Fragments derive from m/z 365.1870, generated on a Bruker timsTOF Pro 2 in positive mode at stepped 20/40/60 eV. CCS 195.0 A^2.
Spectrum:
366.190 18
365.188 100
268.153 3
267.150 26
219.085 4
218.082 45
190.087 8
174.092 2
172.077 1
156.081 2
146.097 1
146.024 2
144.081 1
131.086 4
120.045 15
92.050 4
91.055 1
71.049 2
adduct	[M+H]+
formula	C22H24N2O3
smiles	Cc1cccc2c1CCN(C(=O)c1cccc(NC(=O)C3CCCO3)c1)C2
